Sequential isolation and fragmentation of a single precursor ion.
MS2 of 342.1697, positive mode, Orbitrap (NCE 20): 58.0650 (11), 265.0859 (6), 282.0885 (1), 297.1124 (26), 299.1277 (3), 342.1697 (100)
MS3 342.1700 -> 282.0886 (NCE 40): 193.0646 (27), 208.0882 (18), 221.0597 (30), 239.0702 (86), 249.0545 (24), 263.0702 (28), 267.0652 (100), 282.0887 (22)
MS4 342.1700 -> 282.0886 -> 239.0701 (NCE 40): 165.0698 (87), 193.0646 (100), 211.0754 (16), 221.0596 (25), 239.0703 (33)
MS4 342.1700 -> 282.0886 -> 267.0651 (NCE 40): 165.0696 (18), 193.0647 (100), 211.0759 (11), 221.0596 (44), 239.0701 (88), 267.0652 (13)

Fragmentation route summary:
C20H24NO4+ -(C3H10N)-> C17H14O4+ -(C2H3O)-> C15H11O3+
C20H24NO4+ -(C3H10N)-> C17H14O4+ -(CH3)-> C16H11O4+
{"adduct": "[M]+", "formula": "C20H24NO4+", "smiles": "COc1ccc2c(c1O)-c1c(O)c(OC)cc3c1C(C2)[N+](C)(C)CC3", "name": "Magnoflorine", "reported_from": "Thalictrum minus, Phellodendron amurense, Zanthoxylum nitidum and 130 more"}
